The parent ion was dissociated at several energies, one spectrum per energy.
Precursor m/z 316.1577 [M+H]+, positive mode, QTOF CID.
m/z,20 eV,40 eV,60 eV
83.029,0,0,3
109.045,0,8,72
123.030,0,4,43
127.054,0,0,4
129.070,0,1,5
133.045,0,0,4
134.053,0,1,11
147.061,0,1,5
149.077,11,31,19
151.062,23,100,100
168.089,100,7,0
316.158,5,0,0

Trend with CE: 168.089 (C6H10N5O+) dominant early, 151.062 (C6H7N4O+) dominant late.
- Assign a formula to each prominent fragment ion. 168.089 C6H10N5O+; 151.062 C6H7N4O+; 149.077 C10H10F+; 134.053 C9H7F+; 123.030 C4H3N4O+; 109.045 C7H6F+
- From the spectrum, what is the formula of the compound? C16H18FN5O
- In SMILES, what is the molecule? O=C(NC1CCCc2ccc(F)cc21)c1nc2n(n1)CCCN2
